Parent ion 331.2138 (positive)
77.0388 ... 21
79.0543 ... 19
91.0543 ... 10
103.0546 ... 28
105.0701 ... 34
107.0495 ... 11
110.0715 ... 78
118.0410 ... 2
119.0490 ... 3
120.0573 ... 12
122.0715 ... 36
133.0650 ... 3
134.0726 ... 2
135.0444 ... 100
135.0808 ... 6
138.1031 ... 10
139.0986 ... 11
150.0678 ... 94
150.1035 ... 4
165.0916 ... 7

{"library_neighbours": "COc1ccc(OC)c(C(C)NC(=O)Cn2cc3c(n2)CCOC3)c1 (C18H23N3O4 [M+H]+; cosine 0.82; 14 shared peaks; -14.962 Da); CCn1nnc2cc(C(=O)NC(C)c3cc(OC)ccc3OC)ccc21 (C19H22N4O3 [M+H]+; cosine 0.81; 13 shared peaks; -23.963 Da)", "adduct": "[M+H]+", "formula": "C18H26N4O2", "fragments": "135.0444 C8H7O2+, 122.0715 C6H8N3+, 120.0573 C6H6N3+, 110.0715 C5H8N3+, 105.0701 C8H9+, 103.0546 C8H7+, 79.0543 C6H7+, 77.0388 C6H5+", "smiles": "n1nc(CNC(C)c2cc(OC)ccc2OC)n(C)c1C1CCC1", "name": "[(5-cyclobutyl-4-methyl-4H-1,2,4-triazol-3-yl)methyl][1-(2,5-dimethoxyphenyl)ethyl]amine", "instrument": "Bruker timsTOF Pro 2", "collision_energy": "60 eV", "ccs": "258.9"}
